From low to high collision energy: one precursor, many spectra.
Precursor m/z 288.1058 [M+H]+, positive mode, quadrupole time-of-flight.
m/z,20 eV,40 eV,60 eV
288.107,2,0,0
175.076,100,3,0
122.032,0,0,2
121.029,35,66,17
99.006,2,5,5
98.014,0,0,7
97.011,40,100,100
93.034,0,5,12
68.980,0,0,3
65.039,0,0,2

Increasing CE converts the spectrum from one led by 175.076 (C11H11O2+) to one led by 97.011 (C5H5S+).
- Assign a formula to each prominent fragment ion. 175.076 C11H11O2+; 121.029 C7H5O2+; 97.011 C5H5S+; 93.034 C6H5O+
- Formula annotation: C16H17NO2S
- Structure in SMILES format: O=C(NCc1cccs1)c1ccc(OCC2CC2)cc1
- Record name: 4-(cyclopropylmethoxy)-N-[(thiophen-2-yl)methyl]benzamide
